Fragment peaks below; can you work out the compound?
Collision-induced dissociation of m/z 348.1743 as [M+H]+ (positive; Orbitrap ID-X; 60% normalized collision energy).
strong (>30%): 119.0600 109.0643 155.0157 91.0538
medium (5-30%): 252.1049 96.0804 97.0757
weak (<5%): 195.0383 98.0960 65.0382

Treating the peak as [M+H]+ leaves a neutral of 348.1743 - 1.0073 = 347.1670 Da.
27 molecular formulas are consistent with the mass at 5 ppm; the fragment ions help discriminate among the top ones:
C18H25N3O2S +0.8 ppm, 99%
C15H26FN3O3S -2.5 ppm, 99%
C15H23F2N3O4 +3.9 ppm, 99%
Although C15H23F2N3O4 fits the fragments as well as C18H25N3O2S does, the formula is C18H25N3O2S (+0.8 ppm, RDBE 8).
Top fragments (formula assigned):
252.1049 C13H18NO2S+, loss of C5H8N2
155.0157 C7H7O2S+, loss of C11H19N3
119.0600 C7H7N2+, loss of C11H19NO2S
98.0960 C6H12N+, loss of C12H14N2O2S
97.0757 C5H9N2+, loss of C13H17NO2S
96.0804 C6H10N+, loss of C12H16N2O2S
91.0538 C7H7+, loss of C11H19N3O2S
We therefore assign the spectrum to CCc1nccn1CC1CCN(S(=O)(=O)c2ccc(C)cc2)CC1, a compound of formula C18H25N3O2S.
